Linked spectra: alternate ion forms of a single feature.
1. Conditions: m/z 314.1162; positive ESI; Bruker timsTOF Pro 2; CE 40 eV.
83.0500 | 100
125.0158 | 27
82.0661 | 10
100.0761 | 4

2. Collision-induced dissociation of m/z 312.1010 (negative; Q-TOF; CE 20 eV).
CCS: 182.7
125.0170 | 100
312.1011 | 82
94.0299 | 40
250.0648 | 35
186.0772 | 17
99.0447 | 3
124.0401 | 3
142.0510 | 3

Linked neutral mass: 313.1089 from 314.1162 as [M+H]+; 313.1083 from 312.1010 as [M-H]-
Suggest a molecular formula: C15H20ClNO4
Write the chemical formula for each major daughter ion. from the [M-H]- precursor, 250.0648 C13H13ClNO2-, 186.0772 C8H12NO4-, 125.0170 C7H6Cl-, 99.0447 C5H7O2-, 94.0299 C5H4NO-
2D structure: O=C(Cc1ccc(Cl)cc1)NCC1(OCCO)CCOC1
